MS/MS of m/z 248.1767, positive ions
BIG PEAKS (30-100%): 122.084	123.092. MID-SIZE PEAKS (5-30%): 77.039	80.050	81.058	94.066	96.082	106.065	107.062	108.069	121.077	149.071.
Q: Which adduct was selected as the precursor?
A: [M+H]+
Q: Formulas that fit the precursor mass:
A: C11H22FN3O2 (-0.7 ppm), C13H26ClNO (-3.5 ppm), C14H21N3O (+3.9 ppm); 5 CHNOPSFCl formulas within 10 ppm
Q: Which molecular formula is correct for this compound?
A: C14H21N3O
Q: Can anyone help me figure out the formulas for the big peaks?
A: 123.092 C7H11N2+; 122.084 C7H10N2+; 108.069 C6H8N2+; 107.062 C6H7N2+; 80.050 C5H6N+
Q: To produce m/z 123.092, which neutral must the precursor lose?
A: C7H11NO
Q: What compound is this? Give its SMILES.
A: CCC1(CNC(=O)Nc2c(C)cncc2C)CC1
Q: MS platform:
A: Bruker timsTOF Pro 2
Q: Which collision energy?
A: 60 eV
Q: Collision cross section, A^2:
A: 166.7
